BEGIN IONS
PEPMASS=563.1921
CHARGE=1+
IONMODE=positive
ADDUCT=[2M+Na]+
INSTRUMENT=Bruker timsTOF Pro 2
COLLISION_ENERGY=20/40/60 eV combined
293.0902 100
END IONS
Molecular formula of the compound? C15H14N2O3
Fragment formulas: 293.0902 C15H14N2NaO3+
